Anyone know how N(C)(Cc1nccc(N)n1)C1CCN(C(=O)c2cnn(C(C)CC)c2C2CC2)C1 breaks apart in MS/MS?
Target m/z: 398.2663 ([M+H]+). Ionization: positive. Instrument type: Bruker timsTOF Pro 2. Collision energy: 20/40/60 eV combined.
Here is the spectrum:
80.051 [11] [C5H6N+], 107.061 [34] [C6H7N2+], 135.056 [34] [C7H7N2O+], 163.124 [3] [C10H15N2+], 191.119 [41] [C11H15N2O+],
234.136 [6] [C11H16N5O+], 260.176 [4] [C15H22N3O+], 398.268 [100] [C21H32N7O+]
Collision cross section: 199.1
